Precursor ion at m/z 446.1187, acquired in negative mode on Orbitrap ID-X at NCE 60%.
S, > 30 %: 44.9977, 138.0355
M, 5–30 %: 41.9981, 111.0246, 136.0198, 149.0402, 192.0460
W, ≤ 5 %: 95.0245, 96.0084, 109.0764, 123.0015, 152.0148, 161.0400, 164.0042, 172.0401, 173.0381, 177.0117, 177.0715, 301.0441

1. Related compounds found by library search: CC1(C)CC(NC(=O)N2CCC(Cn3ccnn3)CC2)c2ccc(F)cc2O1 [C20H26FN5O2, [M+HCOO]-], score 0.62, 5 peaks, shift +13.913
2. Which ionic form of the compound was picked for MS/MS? [M+HCOO]-
3. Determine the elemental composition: C20H20FN3O3S
4. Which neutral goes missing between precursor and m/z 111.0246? C15H17N3O4S
5. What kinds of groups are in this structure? amide, benzene ring, thiophene, aryl fluoride
6. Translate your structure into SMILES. CC1(C)CC(NC(=O)CCc2nc(-c3cccs3)no2)c2ccc(F)cc2O1
